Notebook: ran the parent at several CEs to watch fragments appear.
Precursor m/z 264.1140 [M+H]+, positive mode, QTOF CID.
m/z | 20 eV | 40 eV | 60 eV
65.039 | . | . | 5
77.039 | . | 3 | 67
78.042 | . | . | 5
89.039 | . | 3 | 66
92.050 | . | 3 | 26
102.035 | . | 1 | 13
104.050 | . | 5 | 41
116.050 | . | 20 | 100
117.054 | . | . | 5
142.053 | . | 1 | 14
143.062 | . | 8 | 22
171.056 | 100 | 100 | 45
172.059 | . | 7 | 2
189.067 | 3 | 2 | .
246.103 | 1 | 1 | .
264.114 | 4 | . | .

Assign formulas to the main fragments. 171.056 C10H7N2O+, 143.062 C9H7N2+, 142.053 C9H6N2+, 104.050 C7H6N+, 102.035 C7H4N+, 92.050 C6H6N+, 77.039 C6H5+. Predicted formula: C16H13N3O. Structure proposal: N(C(=O)c1cn(-c2ccccc2)cn1)c1ccccc1.
